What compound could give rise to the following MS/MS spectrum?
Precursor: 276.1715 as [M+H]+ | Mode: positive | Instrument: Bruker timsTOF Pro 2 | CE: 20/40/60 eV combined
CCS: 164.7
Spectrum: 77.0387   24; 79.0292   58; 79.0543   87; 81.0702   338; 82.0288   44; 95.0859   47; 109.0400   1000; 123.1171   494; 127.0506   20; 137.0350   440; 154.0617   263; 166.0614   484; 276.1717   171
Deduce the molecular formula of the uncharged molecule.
C15H21N3O2
Enter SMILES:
COc1cncc(C(=O)N2CC3(CCC3)C2C(C)C)n1
Q: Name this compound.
2-(6-methoxypyrazine-2-carbonyl)-1-(propan-2-yl)-2-azaspiro[3.3]heptane
